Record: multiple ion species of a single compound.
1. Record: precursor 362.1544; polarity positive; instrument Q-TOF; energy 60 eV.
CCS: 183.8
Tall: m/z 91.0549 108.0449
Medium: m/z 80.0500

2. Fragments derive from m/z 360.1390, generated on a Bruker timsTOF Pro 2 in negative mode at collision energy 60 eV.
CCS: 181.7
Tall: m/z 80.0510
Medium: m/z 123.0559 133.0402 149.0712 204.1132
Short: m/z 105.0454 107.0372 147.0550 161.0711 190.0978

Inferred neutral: 361.1471 from 362.1544 as [M+H]+; 361.1463 from 360.1390 as [M-H]-
1. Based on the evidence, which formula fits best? C18H23N3O3S
2. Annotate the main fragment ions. from the [M-H]- precursor, 204.1132 C11H14N3O-; 149.0712 C8H9N2O-; 133.0402 C7H5N2O-; 123.0559 C6H7N2O-; 80.0510 C5H6N-
3. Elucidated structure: Cc1[nH]ccc1C(=O)NC1CCN(S(=O)(=O)Cc2ccccc2)CC1
